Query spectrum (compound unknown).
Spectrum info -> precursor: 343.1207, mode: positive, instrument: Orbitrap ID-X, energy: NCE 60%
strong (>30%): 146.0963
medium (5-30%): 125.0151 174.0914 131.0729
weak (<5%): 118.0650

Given [M+H]+, one obtains M = 343.1207 - 1.0073 = 342.1134 Da.
Q: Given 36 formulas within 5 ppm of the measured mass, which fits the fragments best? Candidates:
C19H19ClN2O2 -0.2 ppm, 100%
C18H19N2O3P +0.3 ppm, 100%
C12H19ClN8S -2.2 ppm, 100%
C14H20Cl2N6 +2.3 ppm, 100%
Candidates C19H19ClN2O2 and C14H20Cl2N6 explain the spectrum equally; C19H19ClN2O2 is correct (-0.2 ppm, RDBE 11).
Diagnostic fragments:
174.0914 C11H12NO+, loss of C8H8ClNO
146.0963 C10H12N+, loss of C9H8ClNO2
131.0729 C9H9N+, loss of C10H11ClNO2
125.0151 C7H6Cl+, loss of C12H14N2O2; chlorobenzyl
118.0650 C8H8N+, loss of C11H12ClNO2
Product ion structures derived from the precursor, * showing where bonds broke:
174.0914 *CN1C(=O)C(C)(C)c2ccccc21
125.0151 *Cc1ccccc1Cl
The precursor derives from N-[(2-CHLOROPHENYL)METHYL]-2-(3,3-DIMETHYL-2-OXO-2,3-DIHYDRO-1H-INDOL-1-YL)ACETAMIDE (C19H19ClN2O2), SMILES CC1(C)C(=O)N(CC(=O)NCc2ccccc2Cl)c2ccccc21.
